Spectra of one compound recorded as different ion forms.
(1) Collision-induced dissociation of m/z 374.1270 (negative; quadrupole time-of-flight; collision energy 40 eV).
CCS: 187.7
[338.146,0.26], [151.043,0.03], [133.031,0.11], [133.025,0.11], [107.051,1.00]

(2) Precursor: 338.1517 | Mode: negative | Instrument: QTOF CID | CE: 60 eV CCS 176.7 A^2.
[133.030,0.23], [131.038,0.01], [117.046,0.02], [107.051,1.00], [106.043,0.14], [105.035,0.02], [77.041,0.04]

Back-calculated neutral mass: 339.1576 from 374.1270 as [M+Cl]-, 339.1590 from 338.1517 as [M-H]-.
Formula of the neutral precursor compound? C19H21N3O3. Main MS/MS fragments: from the [M-H]- precursor, 133.030 C8H5O2-, 107.051 C7H7O-, 77.041 C6H5-. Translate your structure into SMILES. NC(=O)c1ccccc1N1CCC(NC(=O)Cc2ccccc2O)C1. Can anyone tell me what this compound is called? 2-{3-[2-(2-hydroxyphenyl)acetamido]pyrrolidin-1-yl}benzamide.
